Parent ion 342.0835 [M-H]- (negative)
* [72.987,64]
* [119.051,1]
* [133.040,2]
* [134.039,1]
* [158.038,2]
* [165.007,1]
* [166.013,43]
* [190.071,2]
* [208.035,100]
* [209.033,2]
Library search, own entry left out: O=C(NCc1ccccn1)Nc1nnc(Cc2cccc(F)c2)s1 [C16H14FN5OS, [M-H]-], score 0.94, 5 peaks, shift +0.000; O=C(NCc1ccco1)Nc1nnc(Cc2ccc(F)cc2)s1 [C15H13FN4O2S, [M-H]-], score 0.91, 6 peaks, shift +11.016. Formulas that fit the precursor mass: C16H14FN5OS (+1.4 ppm), C20H19Cl2N (+3.9 ppm), C8H18F5N5S2 (-4.7 ppm), C13H24ClFNO2PS (-8.8 ppm), C14H24Cl2FNOS (-9.3 ppm); 81 CHNOPSFCl formulas within 10 ppm. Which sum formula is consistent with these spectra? C16H14FN5OS. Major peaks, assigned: 208.035 C9H7FN3S-. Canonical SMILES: c1(Cc2ccc(F)cc2)nnc(NC(=O)NCc2ccccn2)s1. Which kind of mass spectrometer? Bruker timsTOF Pro 2. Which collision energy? 40 eV. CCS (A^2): 187.4.
